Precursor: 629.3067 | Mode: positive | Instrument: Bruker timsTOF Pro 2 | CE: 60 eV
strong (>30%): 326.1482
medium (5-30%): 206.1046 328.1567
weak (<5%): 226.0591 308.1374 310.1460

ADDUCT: [2M+Na]+
FORMULA: C16H21N3O3
FRAGMENTS: 326.1482 C16H21N3NaO3+; 308.1374 C16H19N3NaO2+
GROUPS: amide; alcohol; benzene ring
SMILES: c12ccccc1c(=O)n(CC(=O)NC(C)(C)C(C)(C)O)nc2
